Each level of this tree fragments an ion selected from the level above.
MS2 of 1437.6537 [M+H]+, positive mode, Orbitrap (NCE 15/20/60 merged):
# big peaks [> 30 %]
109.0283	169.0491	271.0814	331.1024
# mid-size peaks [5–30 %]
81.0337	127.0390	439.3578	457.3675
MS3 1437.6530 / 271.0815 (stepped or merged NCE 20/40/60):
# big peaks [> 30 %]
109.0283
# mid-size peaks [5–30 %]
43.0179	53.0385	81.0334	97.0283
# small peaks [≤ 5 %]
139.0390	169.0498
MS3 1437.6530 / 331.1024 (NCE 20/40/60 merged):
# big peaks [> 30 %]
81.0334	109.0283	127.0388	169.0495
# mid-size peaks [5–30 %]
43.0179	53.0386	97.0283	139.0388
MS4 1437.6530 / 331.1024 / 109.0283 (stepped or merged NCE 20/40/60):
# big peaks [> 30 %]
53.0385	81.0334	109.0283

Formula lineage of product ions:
C67H105O33+, minus C55H90O26 gives C12H15O7+
C67H105O33+, minus C53H86O24 gives C14H19O9+, minus C8H14O7 gives C6H5O2+
Q: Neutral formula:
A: C67H104O33
Q: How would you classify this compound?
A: Prenol lipids
Q: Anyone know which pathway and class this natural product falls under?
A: Terpenoids > Triterpenoids
Q: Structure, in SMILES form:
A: C1OC(OC2C(O)C(C)(C)CC3C4=CCC5C6(C)CCC(OC7OC(C(=O)O)C(O)C(O)C7OC7OC(CO)C(O)C(O)C7OC7OC(CO)C(O)C(O)C7O)C(C)(CO)C6CCC5(C)C4(C)CCC32C)C(O)C(OC2OC(COC(C)=O)C(OC(C)=O)C(OC(C)=O)C2OC(C)=O)C1O
Q: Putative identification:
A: soyasaponin Ab
